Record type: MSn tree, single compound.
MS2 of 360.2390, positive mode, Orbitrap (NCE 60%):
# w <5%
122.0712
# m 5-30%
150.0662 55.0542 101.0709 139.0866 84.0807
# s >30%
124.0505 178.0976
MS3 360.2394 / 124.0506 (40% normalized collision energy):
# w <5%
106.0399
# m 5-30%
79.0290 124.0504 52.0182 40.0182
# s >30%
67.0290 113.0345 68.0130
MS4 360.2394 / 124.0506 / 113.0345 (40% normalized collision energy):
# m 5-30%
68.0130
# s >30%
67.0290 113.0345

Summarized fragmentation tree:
C19H30N5O2+, minus C14H24N2O gives C5H6N3O+
Question: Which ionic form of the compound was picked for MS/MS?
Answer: [M+H]+
Question: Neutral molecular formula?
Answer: C19H29N5O2
Question: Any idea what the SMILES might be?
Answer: O=C1NCCCN1C1CCN(c2cncc(OC3CCCCC3)n2)CC1
Question: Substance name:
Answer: 1-{1-[6-(cyclohexyloxy)pyrazin-2-yl]piperidin-4-yl}-1,3-diazinan-2-one
